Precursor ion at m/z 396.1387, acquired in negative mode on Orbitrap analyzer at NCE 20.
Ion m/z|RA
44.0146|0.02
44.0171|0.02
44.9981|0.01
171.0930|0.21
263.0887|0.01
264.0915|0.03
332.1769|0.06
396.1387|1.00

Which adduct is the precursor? [M-H]-. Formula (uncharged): C21H23N3O3S. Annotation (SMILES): CC(=O)c1ccc(S(=O)(=O)NCCn2nc(C)c(-c3ccccc3)c2C)cc1.
